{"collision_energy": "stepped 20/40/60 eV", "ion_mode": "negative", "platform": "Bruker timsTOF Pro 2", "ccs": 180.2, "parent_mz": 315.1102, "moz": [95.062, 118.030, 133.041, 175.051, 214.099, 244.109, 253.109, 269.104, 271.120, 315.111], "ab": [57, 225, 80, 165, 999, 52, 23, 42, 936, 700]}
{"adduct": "[M-H]-", "neutral_mass": "316.1172", "formula": "C15H16N4O4", "rdbe": "10", "smiles": "Cc1cc(C(=O)Nc2ccc(C(=O)NCC(=O)O)cc2)n(C)n1"}
